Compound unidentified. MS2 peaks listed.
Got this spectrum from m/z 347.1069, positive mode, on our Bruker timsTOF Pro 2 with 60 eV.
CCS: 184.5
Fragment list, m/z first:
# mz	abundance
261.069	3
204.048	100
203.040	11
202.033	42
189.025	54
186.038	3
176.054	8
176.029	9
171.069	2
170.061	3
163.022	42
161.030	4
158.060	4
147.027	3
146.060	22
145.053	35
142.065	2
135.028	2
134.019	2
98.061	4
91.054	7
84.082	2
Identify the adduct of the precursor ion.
[M+H]+
Molecular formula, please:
C17H18N2O4S
Predicted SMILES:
c12cc(-c3ncc(C(=O)N(C)C4COCC4O)s3)ccc1OCC2
Molecule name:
2-(2,3-dihydro-1-benzofuran-5-yl)-N-[(3R,4S)-4-hydroxyoxolan-3-yl]-N-methyl-1,3-thiazole-5-carboxamide
